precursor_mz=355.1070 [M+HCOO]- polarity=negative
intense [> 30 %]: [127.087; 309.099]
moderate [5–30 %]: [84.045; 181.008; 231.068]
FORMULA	C15H19ClN2O3
GROUPS	amide; methoxy; benzene ring; pyrrolidine; aryl chloride
SMILES	N1(C(=O)Cc2cc(Cl)ccc2OC)CC(C)C(C(N)=O)C1
NAME	(3S,4S)-1-[2-(5-chloro-2-methoxyphenyl)acetyl]-4-methylpyrrolidine-3-carboxamide
INSTRUMENT	Bruker timsTOF Pro 2
COLLISION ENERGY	20/40/60 eV combined
CCS	181.8
